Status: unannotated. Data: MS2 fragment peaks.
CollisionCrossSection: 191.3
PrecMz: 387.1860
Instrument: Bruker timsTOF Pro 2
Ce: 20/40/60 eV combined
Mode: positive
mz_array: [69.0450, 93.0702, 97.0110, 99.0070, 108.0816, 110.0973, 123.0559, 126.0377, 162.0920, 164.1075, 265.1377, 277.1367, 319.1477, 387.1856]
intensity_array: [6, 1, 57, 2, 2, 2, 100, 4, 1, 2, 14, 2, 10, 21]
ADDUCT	[M+H]+
FORMULA	C20H26N4O2S
SMILES	N(Cc1ccsc1)(C(C)=O)C1CC12CCN(C(=O)CCn1cccn1)CC2
NAME	N-{6-[3-(1H-pyrazol-1-yl)propanoyl]-6-azaspiro[2.5]octan-1-yl}-N-[(thiophen-3-yl)methyl]acetamide
